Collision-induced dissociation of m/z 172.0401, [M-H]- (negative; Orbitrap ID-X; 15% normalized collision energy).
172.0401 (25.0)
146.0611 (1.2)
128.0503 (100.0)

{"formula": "C10H7NO2", "rdbe": "8", "groups": "carboxylic acid; nitrile; benzene ring", "smiles": "C(=O)(O)c1cccc2c1C(C#N)C2"}
